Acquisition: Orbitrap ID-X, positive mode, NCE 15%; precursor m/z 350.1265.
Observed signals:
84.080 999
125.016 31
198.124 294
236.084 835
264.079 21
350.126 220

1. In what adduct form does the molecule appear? [M+H]+
2. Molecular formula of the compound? C17H20ClN3O3
3. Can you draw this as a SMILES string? COCc1noc(C2CCCCN2C(=O)Cc2ccccc2Cl)n1
